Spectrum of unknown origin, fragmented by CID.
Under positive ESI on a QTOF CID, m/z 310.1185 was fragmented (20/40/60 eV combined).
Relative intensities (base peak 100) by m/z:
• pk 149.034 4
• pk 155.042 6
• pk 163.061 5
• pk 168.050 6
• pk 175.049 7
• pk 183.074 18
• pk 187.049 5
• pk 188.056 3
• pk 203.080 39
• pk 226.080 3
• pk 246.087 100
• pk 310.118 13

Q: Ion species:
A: [M+H]+
Q: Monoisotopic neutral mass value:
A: 309.1100
Q: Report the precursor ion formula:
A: C12H16F4N3O2+
Q: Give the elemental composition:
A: C12H15F4N3O2
Q: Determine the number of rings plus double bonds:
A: 5
Q: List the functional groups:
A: carbamate; piperidine; imidazole; trifluoromethyl
Q: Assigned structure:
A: O=C(OCCF)N1CCC(c2ncc(C(F)(F)F)[nH]2)CC1
